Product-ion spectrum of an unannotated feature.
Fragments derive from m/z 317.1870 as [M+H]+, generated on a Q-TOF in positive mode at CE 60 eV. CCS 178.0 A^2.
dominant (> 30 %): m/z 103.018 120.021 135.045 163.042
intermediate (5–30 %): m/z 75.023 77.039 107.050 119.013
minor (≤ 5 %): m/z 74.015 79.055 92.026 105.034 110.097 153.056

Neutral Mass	316.1787
Precursor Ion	C18H25N2O3+
Fragments	163.042 C12H5N+; 135.045 C8H7O2+; 120.021 C7H4O2+; 119.013 C7H3O2+; 107.050 C7H7O+; 103.018 C7H3O+; 77.039 C6H5+; 75.023 C6H3+
Diagnostic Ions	105.034 = benzoyl; 77.039 = phenyl
Formula	C18H24N2O3
Rdbe	8
Groups	ester, amide, methoxy, tertiary amine, benzene ring, piperidine, pyrrolidine
Smiles	COC(=O)c1ccc(C(=O)N2CCC(N3CCCC3)CC2)cc1
